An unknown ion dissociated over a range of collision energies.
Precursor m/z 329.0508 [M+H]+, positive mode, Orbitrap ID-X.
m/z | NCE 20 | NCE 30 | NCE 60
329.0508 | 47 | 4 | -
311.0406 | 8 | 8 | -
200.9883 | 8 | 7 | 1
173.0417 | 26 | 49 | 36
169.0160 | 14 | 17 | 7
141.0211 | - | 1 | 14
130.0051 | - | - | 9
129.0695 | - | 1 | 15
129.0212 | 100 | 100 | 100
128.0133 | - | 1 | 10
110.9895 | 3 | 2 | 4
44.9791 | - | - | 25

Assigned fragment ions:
173.0417 C11H9S+; 169.0160 C7H6ClN2O+; 141.0211 C6H6ClN2+; 129.0695 C10H9+; 129.0212 C5H6ClN2+; 44.9791 CHS+
What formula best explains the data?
C17H13ClN2OS
Structural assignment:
O=C(CSc1ccc2ccccc2c1)Nc1ccc(Cl)cn1
